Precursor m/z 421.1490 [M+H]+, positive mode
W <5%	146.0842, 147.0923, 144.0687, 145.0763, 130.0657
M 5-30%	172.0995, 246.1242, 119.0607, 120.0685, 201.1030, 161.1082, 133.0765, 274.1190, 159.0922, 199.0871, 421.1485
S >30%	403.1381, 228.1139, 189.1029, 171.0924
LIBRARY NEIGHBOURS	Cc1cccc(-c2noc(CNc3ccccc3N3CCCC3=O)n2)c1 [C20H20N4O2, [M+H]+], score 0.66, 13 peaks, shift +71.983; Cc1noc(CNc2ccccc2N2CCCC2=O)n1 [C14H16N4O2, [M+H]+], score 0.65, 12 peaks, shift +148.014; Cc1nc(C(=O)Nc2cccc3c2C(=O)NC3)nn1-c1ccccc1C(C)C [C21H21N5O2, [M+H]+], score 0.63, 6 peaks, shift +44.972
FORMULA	C20H19F3N4O3
PRECURSOR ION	C20H20F3N4O3+
SMILES	O=C(CNc1ccccc1N1CCCC1=O)NCC(=O)Nc1ccc(F)c(F)c1F
INSTRUMENT	Bruker timsTOF Pro 2
COLLISION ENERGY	stepped 20/40/60 eV
CCS	203.2
